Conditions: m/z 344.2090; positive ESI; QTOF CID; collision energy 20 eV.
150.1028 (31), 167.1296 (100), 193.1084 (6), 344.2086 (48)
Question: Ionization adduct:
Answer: [M+H]+
Question: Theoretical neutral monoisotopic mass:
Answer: 343.2008
Question: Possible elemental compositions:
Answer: C18H25N5O2 (+2.6 ppm), C13H31FN3O4P (-5.5 ppm), C15H29N5O2S (-7.2 ppm); 28 CHNOPSFCl formulas within 10 ppm
Question: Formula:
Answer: C18H25N5O2
Question: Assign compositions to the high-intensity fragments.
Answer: 193.1084 C9H13N4O+; 167.1296 C8H15N4+; 150.1028 C8H12N3+
Question: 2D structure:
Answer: CCc1nc2n(n1)CCCC2NC(=O)NCCOc1ccccc1C
